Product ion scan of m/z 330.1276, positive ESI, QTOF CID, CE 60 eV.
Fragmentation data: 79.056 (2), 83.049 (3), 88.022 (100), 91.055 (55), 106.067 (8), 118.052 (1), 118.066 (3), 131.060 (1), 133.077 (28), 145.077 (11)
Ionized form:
[M+H]+
State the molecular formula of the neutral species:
C17H19N3O2S
Candidate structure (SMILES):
Cc1ccc(-c2noc(C3CSCN3C(=O)C3CCC3)n2)cc1
